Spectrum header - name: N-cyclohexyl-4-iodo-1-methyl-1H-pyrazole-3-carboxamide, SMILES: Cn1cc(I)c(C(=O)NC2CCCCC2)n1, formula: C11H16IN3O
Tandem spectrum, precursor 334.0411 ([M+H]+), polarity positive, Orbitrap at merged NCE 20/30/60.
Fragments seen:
55.054	13 C4H7+
80.037	6 C4H4N2+
83.085	5 C6H11+
108.031	6 C5H4N2O+
234.936	100 C5H4IN2O+
251.963	63 C5H7IN3O+
334.041	47 C11H17IN3O+
